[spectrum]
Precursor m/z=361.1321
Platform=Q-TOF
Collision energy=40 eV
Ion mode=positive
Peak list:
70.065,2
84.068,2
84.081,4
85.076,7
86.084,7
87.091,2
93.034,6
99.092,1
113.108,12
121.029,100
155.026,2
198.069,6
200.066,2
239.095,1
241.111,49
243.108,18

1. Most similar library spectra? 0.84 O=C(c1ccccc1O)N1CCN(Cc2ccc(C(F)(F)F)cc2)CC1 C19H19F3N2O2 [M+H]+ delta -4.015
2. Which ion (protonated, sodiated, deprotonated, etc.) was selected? [M+H]+
3. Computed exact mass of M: 360.1241
4. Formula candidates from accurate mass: C19H21ClN2O3 (+2.1 ppm), C12H18ClFN8O2 (+6.4 ppm), C15H25N2O4PS (-6.8 ppm), C13H26Cl2N2O5 (+8.2 ppm); 100 CHNOPSFCl formulas within 10 ppm
5. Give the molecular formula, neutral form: C19H21ClN2O3
6. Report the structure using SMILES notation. O=C(c1ccccc1O)N1CCN(CCOc2ccc(Cl)cc2)CC1
